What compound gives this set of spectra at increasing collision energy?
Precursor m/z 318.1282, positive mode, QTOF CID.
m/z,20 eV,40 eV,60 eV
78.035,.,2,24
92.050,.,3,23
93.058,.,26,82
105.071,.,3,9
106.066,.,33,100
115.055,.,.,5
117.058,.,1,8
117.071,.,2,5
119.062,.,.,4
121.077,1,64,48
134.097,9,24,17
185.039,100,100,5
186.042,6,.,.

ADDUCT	[M+H]+
FORMULA	C16H19N3O2S
SMILES	O=S(=O)(NCCc1ccccn1)N1CCc2ccccc2C1
